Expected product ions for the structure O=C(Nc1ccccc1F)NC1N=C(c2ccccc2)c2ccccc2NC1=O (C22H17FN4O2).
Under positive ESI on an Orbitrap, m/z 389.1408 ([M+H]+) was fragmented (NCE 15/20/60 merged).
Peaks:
207.0921 (100) [C14H11N2+]  235.0872 (88)  252.1138 (30)  234.1032 (4)  132.0443 (4) [C8H6NO+]
